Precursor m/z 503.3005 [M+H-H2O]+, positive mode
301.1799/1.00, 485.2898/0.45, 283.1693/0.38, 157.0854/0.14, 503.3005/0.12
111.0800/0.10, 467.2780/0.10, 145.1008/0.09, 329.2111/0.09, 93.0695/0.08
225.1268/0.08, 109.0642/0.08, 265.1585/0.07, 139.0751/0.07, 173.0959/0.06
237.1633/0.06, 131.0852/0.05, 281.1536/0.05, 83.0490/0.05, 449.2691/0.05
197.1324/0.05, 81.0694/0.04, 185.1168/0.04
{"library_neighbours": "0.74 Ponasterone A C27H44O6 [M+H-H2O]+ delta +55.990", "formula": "C29H44O8", "fragments": "485.2898 C29H41O6+, 301.1799 C19H25O3+, 283.1693 C19H23O2+, 157.0854 C8H13O3+, 111.0800 C7H11O+", "class": "Prenol lipids / Triterpenoids", "np_class": "Terpenoids > Steroids > Ecdysteroids", "smiles": "CC1OC(=O)C(C)C1CC(O)C(C)(O)C1CCC2(O)C3=CC(=O)C4CC(O)C(O)CC4(C)C3CCC12C", "name": "Cyasterone", "instrument": "Orbitrap ID-X", "collision_energy": "merged NCE 20/30/60"}
